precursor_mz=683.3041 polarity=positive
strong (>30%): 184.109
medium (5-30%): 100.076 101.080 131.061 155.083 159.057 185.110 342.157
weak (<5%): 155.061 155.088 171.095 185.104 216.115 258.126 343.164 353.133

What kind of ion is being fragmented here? [2M+H]+
What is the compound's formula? C17H19N5O3
Key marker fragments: 100.076 = methylene-morpholinium
Identify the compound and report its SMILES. Cc1nnc(C2CN(C(=O)Cc3ccc4cn[nH]c4c3)CC(C)O2)o1
MS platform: Bruker timsTOF Pro 2
CE: 60 eV
Collision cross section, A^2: 246.4
